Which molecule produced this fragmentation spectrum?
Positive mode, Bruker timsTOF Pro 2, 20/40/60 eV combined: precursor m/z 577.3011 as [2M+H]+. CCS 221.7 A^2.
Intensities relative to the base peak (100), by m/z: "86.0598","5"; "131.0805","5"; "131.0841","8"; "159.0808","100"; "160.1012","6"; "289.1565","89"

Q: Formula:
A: C16H20N2O3
Q: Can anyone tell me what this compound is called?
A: 4-hydroxy-N-[1-(3-methyl-1-benzofuran-2-yl)ethyl]pyrrolidine-2-carboxamide
Q: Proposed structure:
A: C(=O)(NC(C)c1oc2ccccc2c1C)C1CC(O)CN1
